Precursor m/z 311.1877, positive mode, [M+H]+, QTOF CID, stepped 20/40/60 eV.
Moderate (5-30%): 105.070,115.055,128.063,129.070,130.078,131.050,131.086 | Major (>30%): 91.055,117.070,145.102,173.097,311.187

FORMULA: C18H22N4O
SMILES: c1ccccc1CCC1(C(=O)N2CCC(c3nnc[nH]3)C2)CC1
